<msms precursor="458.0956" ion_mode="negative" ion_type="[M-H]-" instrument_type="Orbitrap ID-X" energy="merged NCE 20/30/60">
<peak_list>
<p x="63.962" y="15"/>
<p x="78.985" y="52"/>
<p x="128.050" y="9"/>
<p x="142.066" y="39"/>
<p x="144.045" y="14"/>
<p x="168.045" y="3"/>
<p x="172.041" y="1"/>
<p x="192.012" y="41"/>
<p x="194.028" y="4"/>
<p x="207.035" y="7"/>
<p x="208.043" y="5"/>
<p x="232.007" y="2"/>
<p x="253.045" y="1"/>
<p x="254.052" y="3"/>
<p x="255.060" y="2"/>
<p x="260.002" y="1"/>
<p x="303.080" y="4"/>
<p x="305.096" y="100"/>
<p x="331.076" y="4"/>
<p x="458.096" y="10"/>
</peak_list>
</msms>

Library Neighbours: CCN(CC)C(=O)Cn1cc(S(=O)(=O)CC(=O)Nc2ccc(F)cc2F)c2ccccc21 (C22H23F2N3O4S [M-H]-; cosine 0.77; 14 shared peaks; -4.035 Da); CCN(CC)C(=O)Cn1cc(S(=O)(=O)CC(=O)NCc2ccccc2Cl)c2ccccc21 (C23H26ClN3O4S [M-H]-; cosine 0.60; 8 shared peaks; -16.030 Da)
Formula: C22H22ClN3O4S
Smiles: c1(NC(=O)CS(=O)(=O)c2cn(CC(=O)N3CCCC3)c3ccccc23)cccc(Cl)c1
